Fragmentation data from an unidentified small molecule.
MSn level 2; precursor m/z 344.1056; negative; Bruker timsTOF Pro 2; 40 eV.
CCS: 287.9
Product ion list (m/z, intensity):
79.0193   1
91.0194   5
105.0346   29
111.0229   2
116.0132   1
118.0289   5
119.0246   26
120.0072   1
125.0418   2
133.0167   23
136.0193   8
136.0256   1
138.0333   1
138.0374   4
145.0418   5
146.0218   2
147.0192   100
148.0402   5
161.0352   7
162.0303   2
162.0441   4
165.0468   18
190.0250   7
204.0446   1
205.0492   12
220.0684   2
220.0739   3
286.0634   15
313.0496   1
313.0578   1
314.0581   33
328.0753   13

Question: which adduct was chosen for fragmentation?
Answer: [M-H]-
Question: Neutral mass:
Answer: 345.1125
Question: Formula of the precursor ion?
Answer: C17H15FN3O4-
Question: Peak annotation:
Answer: 328.0753 C16H11FN3O4-; 314.0581 C15H9FN3O4-; 286.0634 C14H9FN3O3-; 161.0352 C8H5N2O2-; 138.0374 C7H5FNO-; 118.0289 C7H4NO-; 105.0346 C7H5O-; 91.0194 C6H3O-
Question: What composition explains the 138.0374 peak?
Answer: C7H5FNO-
Question: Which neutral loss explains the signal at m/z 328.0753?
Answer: CH4
Question: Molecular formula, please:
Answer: C17H16FN3O4
Question: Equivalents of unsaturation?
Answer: 11
Question: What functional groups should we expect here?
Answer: phenol; methoxy; aniline nitrogen; benzene ring; aryl fluoride
Question: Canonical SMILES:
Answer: n1c(-c2ccc(OC)c(OC)c2)noc1NCc1ccc(O)c(F)c1
Question: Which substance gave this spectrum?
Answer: 4-({[3-(3,4-dimethoxyphenyl)-1,2,4-oxadiazol-5-yl]amino}methyl)-2-fluorophenol
